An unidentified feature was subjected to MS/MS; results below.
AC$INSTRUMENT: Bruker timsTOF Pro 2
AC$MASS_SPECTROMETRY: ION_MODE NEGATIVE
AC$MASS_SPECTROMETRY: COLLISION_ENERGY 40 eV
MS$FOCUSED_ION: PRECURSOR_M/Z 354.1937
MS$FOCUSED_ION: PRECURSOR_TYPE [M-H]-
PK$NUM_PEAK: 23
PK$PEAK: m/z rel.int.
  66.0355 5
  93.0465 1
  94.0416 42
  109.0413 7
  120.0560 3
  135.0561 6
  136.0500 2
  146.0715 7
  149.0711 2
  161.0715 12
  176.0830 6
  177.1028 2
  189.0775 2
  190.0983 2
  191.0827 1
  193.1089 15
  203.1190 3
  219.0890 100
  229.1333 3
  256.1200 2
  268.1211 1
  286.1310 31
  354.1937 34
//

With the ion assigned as [M-H]-, the free molecule has mass 354.1937 + 1.0073 = 355.2010.
Taking C19H25N5O2 from the 32 candidates at 10 ppm (+0.4 ppm error, RDBE 10).
Breaking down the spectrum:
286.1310 C14H16N5O2-, loss of C5H8
219.0890 C10H11N4O2-, loss of C9H13N
193.1089 C9H13N4O-, loss of C10H11NO
161.0715 C9H9N2O-, loss of C10H15N3O
94.0416 C4H4N3-, loss of C15H20N2O2
Match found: C19H25N5O2 / O=C(NC1CCOCC1Nc1ccncn1)c1cccn1C1CCCC1
